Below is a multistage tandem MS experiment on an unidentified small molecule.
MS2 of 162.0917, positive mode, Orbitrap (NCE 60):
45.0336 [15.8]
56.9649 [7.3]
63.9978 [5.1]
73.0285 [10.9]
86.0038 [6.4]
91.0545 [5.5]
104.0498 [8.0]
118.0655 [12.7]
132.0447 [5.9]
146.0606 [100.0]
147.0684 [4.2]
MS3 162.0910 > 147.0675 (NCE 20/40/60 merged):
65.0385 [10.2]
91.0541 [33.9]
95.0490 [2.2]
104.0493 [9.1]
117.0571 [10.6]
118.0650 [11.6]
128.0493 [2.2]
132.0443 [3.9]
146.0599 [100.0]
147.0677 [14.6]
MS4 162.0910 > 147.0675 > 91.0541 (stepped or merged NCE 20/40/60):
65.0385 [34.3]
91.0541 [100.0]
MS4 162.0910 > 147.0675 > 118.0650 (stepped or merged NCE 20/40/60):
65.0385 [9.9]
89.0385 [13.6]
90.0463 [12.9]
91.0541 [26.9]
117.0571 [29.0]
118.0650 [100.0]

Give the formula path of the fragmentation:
C10H12NO+ -(CH3)-> C9H9NO+ -(C2H2NO)-> C7H7+
C10H12NO+ -(CH3)-> C9H9NO+ -(CHO)-> C8H8N+
{"adduct": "[M+H-2H2O]+", "formula": "C10H15NO3", "smiles": "O=C(O)C1CC(=O)N(C2CCCC2)C1", "name": "1-cyclopentyl-5-oxopyrrolidine-3-carboxylic acid"}
